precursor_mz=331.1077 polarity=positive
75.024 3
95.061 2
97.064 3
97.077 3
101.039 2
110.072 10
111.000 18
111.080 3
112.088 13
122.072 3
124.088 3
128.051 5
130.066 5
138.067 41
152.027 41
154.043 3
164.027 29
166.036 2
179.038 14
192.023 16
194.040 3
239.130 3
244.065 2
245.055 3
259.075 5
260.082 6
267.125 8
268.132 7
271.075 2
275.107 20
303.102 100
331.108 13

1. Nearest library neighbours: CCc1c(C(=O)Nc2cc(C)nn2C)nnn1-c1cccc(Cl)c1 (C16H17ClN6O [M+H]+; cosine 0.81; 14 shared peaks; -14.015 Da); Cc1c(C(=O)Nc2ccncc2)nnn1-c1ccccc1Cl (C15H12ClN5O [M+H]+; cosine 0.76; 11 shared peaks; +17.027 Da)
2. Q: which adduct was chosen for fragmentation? [M+H]+
3. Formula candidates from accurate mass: C15H15ClN6O (+2.5 ppm), C20H14F4 (-8.3 ppm), C14H22ClF3OS (-8.4 ppm); 77 CHNOPSFCl formulas within 10 ppm
4. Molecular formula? C15H15ClN6O
5. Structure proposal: c1ccc(Cl)c(-n2nnc(C(=O)Nc3cc(C)nn3C)c2C)c1
6. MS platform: Bruker timsTOF Pro 2
7. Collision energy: stepped 20/40/60 eV
8. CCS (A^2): 181.4
